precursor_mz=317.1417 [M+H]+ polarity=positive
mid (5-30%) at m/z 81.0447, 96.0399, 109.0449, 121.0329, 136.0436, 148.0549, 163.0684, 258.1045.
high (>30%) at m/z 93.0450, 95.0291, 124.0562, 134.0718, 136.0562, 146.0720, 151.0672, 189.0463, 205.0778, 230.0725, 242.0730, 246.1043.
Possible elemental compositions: C16H17FN4O2 (+2.8 ppm), C13H21FN4O2S (-7.9 ppm), C11H26ClN2O4P (+8.1 ppm); 47 CHNOPSFCl formulas within 10 ppm. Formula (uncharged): C16H17FN4O2. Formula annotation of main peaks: 246.1043 C13H13FN3O+, 242.0730 C13H9FN3O+, 230.0725 C12H9FN3O+, 189.0463 C10H6FN2O+, 134.0718 C7H8N3+, 109.0449 C7H6F+, 95.0291 C6H4F+, 93.0450 C5H5N2+. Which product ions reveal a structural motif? 109.0449 = fluorobenzyl. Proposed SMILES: CN1CCC(N(C)c2nccc(Oc3ccc(F)cc3)n2)C1=O. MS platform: Bruker timsTOF Pro 2. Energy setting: 60 eV. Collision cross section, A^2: 172.2.
